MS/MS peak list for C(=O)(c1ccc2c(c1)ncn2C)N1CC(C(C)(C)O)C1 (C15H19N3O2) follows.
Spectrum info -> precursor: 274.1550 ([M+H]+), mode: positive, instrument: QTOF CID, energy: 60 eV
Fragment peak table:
188.0828 54 C10H10N3O+
145.0768 24
132.0686 999 C8H8N2+
131.0610 308 C8H7N2+
104.0499 58 C7H6N+
Ion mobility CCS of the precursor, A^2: 172.9
